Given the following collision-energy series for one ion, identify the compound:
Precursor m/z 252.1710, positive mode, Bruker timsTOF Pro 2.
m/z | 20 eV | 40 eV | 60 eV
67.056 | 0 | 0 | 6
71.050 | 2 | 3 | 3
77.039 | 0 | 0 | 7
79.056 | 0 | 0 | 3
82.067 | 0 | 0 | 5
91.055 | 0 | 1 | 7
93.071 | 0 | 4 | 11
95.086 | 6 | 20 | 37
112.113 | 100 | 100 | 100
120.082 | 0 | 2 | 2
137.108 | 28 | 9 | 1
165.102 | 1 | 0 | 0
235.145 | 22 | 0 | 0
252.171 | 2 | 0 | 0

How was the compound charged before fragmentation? [M+H]+
Which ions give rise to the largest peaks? 235.145 C13H19N2O2+; 137.108 C8H13N2+; 112.113 C7H14N+; 95.086 C7H11+; 93.071 C7H9+
Formula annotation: C13H21N3O2
Propose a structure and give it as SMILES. NC1(c2noc(C3CCCO3)n2)CCCCCC1
Exam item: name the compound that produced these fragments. 1-[5-(oxolan-2-yl)-1,2,4-oxadiazol-3-yl]cycloheptan-1-amine
